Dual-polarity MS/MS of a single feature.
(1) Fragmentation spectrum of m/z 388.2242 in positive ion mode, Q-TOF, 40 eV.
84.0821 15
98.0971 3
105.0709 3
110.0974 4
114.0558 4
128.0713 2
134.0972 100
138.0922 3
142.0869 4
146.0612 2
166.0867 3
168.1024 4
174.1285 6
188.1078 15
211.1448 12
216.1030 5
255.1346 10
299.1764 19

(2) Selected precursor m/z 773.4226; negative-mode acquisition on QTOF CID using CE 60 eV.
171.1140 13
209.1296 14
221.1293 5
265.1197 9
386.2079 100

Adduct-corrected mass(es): 387.2169 from 388.2242 as [M+H]+, 387.2149 from 773.4226 as [2M-H]-.
FORMULA: C21H29N3O4
FRAGMENTS: from the [M+H]+ precursor, 299.1764 C18H23N2O2+; 211.1448 C11H19N2O2+; 188.1078 C12H14NO+; 134.0972 C9H12N+; 84.0821 C5H10N+
SMILES: Cc1cccc(N2CC(C(=O)N3CCC(N(C)CC(=O)O)CC3)CC2=O)c1C
